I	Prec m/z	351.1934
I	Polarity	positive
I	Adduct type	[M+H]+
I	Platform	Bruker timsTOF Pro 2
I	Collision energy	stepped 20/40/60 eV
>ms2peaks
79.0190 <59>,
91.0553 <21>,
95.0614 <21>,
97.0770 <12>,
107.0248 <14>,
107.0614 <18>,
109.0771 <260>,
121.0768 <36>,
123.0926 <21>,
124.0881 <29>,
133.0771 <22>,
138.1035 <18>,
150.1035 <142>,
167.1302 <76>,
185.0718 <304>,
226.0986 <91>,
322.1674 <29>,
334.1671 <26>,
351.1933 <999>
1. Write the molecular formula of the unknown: C19H22N6O
2. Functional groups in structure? amide; primary amine; benzene ring; pyrrolidine; imidazole; pyrazole
3. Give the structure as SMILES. Cn1cncc1C1CN(C(=O)c2cc(Cc3ccccc3)n[nH]2)CC1N
4. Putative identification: rac-(3R,4S)-1-(3-benzyl-1H-pyrazole-5-carbonyl)-4-(1-methyl-1H-imidazol-5-yl)pyrrolidin-3-amine
